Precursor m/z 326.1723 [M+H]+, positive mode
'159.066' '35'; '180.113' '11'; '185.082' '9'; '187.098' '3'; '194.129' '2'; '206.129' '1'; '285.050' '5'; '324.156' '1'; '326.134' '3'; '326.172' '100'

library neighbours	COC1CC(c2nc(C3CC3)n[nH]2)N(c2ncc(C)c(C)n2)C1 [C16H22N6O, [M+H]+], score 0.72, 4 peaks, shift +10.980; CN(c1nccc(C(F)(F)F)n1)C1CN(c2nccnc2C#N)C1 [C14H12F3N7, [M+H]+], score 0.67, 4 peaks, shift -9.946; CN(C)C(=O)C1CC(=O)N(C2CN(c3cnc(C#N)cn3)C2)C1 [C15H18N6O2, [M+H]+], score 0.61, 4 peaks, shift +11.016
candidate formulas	C16H19N7O (-0.3 ppm), C14H28ClNO5 (-1.8 ppm), C13H28FN3OS2 (-2.3 ppm), C15H29ClFNOS (+2.4 ppm), C14H29FNO2PS (+2.9 ppm); 17 CHNOPSFCl formulas within 5 ppm
formula	C16H19N7O
fragments	185.082 C10H9N4+, 180.113 C9H14N3O+, 159.066 C8H7N4+
smiles	Cn1nc(C2CCN(c3nccc(C#N)n3)CC2)n(C2CC2)c1=O
instrument	Orbitrap ID-X
collision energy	20% (normalized)
